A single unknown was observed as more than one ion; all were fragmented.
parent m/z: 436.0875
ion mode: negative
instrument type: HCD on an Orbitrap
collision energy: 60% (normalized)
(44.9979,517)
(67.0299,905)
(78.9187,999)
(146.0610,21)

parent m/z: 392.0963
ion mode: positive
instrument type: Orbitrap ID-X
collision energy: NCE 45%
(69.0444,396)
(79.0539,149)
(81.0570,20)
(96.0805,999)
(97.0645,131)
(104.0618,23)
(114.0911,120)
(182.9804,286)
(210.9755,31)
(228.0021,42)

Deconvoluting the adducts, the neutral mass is 391.0893 from 436.0875 as [M+HCOO]-; 391.0890 from 392.0963 as [M+H]+.
formula	C18H22BrN3O2
fragments	from the [M+HCOO]- precursor, 78.9187 Br-, 67.0299 C3H3N2-
smiles	O=C(CCc1cccc(Br)c1)NC1CC(Cn2ccnc2)CC1O
